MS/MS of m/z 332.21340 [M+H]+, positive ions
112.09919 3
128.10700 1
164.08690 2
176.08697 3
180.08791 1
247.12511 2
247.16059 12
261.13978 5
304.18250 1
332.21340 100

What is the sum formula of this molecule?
C19H26FN3O
Substructures:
amide, tertiary amine, benzene ring, pyrrolidine, aryl fluoride
Best-matching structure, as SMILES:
O=C(NC1CC1)C(c1ccc(F)cc1)N1CCC(N2CCCC2)C1
MS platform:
Orbitrap ID-X
Energy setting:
NCE 20%
